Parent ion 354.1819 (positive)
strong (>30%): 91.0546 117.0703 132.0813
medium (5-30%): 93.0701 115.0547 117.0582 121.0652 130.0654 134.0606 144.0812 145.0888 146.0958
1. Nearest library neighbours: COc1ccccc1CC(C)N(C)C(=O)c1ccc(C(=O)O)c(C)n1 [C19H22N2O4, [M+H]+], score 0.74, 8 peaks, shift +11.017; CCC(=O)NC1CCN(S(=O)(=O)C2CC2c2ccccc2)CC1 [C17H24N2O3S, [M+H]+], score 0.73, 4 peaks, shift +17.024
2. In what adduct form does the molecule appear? [M+H]+
3. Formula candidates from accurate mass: C20H23N3O3 (+1.9 ppm), C18H20FN7 (-5.1 ppm), C15H29F2N3S2 (-7.0 ppm), C10H24ClF4N7 (+8.0 ppm); 46 CHNOPSFCl formulas within 10 ppm
4. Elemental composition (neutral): C20H23N3O3
5. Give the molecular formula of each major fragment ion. 132.0813 C9H10N+; 117.0703 C9H9+; 91.0546 C7H7+
6. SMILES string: COc1ccccc1CNC(=O)CN1CCc2ccccc2C1C(N)=O
7. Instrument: Bruker timsTOF Pro 2
8. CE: 60 eV
9. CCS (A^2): 187.8
